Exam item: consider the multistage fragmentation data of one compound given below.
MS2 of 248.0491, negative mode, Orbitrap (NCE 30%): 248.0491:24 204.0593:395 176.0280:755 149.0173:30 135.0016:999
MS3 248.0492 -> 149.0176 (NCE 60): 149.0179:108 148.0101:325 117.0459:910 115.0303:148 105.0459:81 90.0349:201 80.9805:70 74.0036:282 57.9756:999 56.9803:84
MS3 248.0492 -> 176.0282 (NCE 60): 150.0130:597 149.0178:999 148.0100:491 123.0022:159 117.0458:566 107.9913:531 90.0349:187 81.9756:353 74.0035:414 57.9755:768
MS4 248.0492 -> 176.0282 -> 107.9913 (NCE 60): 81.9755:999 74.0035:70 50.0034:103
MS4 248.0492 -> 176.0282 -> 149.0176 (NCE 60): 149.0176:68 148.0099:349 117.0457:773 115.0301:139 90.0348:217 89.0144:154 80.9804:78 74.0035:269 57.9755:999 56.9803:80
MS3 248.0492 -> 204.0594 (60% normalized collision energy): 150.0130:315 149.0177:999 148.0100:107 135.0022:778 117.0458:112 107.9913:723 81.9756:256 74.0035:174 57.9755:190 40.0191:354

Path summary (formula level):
C11H10N3O2S- -(C4H5NO2)-> C7H5N2S-
C11H10N3O2S- -(C3H4O2)-> C8H6N3S- -(CHN)-> C7H5N2S-
C11H10N3O2S- -(CO2)-> C10H10N3S-
ADDUCT: [M-H]-
FORMULA: C11H11N3O2S
SMILES: C1(C(=O)O)CCCN1c1ncnc2sccc12
